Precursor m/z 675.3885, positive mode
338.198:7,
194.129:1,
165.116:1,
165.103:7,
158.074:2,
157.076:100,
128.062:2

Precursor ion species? [2M+H]+. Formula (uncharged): C19H23N5O. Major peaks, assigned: 338.198 C19H24N5O+; 165.103 C9H13N2O+; 157.076 C10H9N2+. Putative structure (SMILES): c1cc(-c2ccn[nH]2)ccc1CNC(=O)c1cn(CC)nc1C(C)C. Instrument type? Bruker timsTOF Pro 2. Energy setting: 60 eV. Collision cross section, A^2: 271.1.
